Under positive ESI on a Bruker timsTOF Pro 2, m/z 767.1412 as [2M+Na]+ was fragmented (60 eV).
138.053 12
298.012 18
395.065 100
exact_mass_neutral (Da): 372.0755
Best-fit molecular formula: C16H15F3N2O3S
Double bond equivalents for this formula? 9
In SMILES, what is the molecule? O=C(O)C1CCCN1C(=O)CCc1nc2cc(C(F)(F)F)ccc2s1
